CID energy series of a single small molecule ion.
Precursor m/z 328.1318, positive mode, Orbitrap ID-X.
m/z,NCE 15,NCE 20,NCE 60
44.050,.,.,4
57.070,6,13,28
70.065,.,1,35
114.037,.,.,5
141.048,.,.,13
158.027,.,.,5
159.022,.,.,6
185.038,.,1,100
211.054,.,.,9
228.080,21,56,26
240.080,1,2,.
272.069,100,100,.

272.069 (C10H14N3O4S+) rules the low-energy spectrum, and 185.038 (C7H9N2O2S+) rules the high-energy one.
- Adduct: [M+H]+
- For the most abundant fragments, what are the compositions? 272.069 C10H14N3O4S+; 228.080 C9H14N3O2S+; 185.038 C7H9N2O2S+; 141.048 C6H9N2S+; 70.065 C4H8N+; 57.070 C4H9+
- Provide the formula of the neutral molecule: C14H21N3O4S
- Resolved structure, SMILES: Cc1nc(N2CCN(C(=O)OC(C)(C)C)CC2)sc1C(=O)O
